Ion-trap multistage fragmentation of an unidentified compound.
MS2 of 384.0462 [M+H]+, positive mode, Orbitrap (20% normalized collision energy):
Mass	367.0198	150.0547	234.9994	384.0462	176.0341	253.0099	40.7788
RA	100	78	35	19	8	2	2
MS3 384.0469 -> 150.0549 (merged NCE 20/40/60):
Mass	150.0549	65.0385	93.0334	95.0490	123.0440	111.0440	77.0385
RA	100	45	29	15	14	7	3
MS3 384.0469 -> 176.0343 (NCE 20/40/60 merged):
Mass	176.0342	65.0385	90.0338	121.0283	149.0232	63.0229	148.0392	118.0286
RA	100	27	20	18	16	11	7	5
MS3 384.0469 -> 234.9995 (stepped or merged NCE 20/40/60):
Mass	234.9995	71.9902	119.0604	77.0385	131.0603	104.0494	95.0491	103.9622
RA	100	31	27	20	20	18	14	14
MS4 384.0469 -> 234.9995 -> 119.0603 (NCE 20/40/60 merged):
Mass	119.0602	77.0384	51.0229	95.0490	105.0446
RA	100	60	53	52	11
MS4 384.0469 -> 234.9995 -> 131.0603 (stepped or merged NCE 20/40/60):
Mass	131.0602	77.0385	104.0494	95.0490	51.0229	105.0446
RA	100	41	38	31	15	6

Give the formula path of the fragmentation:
C18H14N3O3S2+ -(C10H6N2OS2)-> C8H8NO2+
C18H14N3O3S2+ -(C9H8N2S2)-> C9H6NO3+
C18H14N3O3S2+ -(C8H7NO2)-> C10H7N2OS2+ -(C3OS2)-> C7H7N2+
C18H14N3O3S2+ -(C8H7NO2)-> C10H7N2OS2+ -(C2OS2)-> C8H7N2+
FORMULA: C18H13N3O3S2
SMILES: O=C1NC(c2ccc3c(c2)OCO3)Nc2c1sc(=S)n2-c1ccccc1
